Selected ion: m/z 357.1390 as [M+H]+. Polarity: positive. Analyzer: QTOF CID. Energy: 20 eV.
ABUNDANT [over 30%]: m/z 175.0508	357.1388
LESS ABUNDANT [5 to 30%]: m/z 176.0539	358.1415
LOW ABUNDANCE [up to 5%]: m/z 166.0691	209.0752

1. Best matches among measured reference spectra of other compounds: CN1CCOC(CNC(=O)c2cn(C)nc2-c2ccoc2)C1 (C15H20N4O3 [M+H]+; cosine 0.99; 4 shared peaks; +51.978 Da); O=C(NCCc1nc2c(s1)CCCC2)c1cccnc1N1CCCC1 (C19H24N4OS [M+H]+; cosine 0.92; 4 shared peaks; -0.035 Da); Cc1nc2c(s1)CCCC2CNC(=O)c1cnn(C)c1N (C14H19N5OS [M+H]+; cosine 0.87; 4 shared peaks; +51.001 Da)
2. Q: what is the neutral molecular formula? C18H20N4O2S
3. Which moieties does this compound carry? amide, benzene ring, piperidine, imidazole, thiazole
4. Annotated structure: Cc1csc(C2CCCN(C(=O)c3ccc4c(c3)[nH]c(=O)n4C)C2)n1
5. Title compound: 1-methyl-5-[3-(4-methyl-1,3-thiazol-2-yl)piperidine-1-carbonyl]-2,3-dihydro-1H-1,3-benzodiazol-2-one
